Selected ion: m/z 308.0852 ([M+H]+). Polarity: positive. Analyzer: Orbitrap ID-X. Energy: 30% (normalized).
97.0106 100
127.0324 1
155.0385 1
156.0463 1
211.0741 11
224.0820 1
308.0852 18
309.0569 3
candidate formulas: C17H13N3OS (0.0 ppm), C11H12F3N3O4 (-0.2 ppm), C13H16ClF2NO3 (-2.5 ppm), C12H13F4N3S (+4.2 ppm); 24 CHNOPSFCl formulas within 5 ppm
formula: C17H13N3OS
smiles: c1cncc(-c2nc3cc(NCc4cccs4)ccc3o2)c1
